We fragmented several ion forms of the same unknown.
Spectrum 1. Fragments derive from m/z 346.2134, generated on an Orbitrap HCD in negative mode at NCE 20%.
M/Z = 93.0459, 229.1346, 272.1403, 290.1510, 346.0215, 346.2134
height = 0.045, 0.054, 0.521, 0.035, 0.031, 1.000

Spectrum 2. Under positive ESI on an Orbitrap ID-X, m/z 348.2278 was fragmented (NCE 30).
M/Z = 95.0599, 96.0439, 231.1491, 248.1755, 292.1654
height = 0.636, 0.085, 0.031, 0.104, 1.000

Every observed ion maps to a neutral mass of 347.2207 from 346.2134 as [M-H]-; 347.2205 from 348.2278 as [M+H]+.
Which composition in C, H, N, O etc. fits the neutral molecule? C19H29N3O3
Key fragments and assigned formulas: from the [M-H]- precursor, 290.1510 C15H20N3O3-, 272.1403 C15H18N3O2-, 229.1346 C14H17N2O-, 93.0459 C5H5N2-
Write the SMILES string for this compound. CC(NC(=O)OC(C)(C)C)C1CCC(C(=O)Nc2ccncc2)CC1
